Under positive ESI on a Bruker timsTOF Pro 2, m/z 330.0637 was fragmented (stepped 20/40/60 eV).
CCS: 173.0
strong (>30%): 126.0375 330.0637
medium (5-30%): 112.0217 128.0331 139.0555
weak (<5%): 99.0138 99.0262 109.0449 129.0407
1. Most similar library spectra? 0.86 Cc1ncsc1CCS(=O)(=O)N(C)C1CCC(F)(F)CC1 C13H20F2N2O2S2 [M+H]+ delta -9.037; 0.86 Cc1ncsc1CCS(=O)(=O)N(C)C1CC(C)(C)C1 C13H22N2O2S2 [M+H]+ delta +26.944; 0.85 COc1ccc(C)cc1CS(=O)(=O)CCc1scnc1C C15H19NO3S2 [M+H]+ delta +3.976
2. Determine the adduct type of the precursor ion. [M+H]+
3. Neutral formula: C14H16FNO3S2
4. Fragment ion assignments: 139.0555 C8H8FO+; 126.0375 C6H8NS+; 112.0217 C5H6NS+; 99.0138 C4H5NS+
5. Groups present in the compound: sulfone, methoxy, benzene ring, thiazole, aryl fluoride
6. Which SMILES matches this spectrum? COc1ccc(F)cc1CS(=O)(=O)CCc1scnc1C
